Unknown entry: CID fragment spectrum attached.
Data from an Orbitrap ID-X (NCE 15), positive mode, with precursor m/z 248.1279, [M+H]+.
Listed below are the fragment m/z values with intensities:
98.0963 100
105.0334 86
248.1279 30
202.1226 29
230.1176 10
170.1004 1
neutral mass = 247.1208
diagnostic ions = 105.0334 = benzoyl
formula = C14H17NO3
smiles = CC1(C(=O)O)CCCCN1C(=O)c1ccccc1
